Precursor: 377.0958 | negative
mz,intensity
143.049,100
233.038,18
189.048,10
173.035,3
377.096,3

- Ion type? [M-H]-
- Elemental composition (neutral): C21H18N2O3S
- What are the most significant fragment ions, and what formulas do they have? 233.038 C11H9N2O2S-; 189.048 C10H9N2S-; 173.035 C9H5N2O2-
- Assigned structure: O=C(O)Cn1c(SCCOc2cccc3ccccc23)nc2ccccc21
- Which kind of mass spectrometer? Orbitrap ID-X
- Which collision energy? 20% (normalized)
